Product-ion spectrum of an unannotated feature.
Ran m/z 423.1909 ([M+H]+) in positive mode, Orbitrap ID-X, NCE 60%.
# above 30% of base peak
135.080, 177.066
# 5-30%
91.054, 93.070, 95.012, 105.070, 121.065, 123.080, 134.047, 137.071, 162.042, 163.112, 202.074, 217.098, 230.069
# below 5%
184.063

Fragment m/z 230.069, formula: C12H10N2O3+
Neutral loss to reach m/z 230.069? C12H17O2
Class-specific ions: 91.054 = benzyl/tropylium
Composition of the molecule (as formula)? C24H26N2O5
What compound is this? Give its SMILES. COc1ccc(NC(=O)c2ccco2)cc1NC(=O)COc1cc(C)ccc1C(C)C
Identify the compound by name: N-(3-{[(2-isopropyl-5-methylphenoxy)acetyl]amino}-4-methoxyphenyl)-2-furamide
